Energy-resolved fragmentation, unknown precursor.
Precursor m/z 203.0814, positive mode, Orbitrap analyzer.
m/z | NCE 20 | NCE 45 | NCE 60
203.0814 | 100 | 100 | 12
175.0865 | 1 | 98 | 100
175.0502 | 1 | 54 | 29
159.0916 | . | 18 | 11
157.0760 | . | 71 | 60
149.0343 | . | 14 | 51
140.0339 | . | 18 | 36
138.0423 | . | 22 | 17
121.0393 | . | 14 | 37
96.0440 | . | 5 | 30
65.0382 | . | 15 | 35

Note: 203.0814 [C11H11N2O2+] is the top peak at low CE, replaced by 175.0865 [C10H11N2O+] once the energy is high.
Which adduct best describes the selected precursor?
[M+H]+
Formula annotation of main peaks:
175.0865 C10H11N2O+; 175.0502 C9H7N2O2+; 159.0916 C10H11N2+; 157.0760 C10H9N2+
Which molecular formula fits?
C11H10N2O2
Suggested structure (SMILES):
O=C(O)c1ccc2nc(C3CC3)cn2c1
